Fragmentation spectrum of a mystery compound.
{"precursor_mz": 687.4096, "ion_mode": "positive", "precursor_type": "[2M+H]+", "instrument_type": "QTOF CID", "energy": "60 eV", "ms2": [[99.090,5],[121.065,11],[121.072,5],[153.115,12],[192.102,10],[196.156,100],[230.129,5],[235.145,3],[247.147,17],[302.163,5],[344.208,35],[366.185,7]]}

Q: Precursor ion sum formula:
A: C36H51N10O4+
Q: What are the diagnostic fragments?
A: 121.065 = methoxybenzyl
Q: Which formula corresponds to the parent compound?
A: C18H25N5O2
Q: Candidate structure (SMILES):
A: CCc1nc(CN2CCN(C(=O)Cc3ccc(OC)cc3)CC2)n[nH]1
